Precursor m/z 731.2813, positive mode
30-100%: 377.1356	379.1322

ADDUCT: [2M+Na]+
FORMULA: C16H23ClN4O3
INSTRUMENT: Bruker timsTOF Pro 2
COLLISION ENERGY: 20/40/60 eV combined
CCS: 265.1
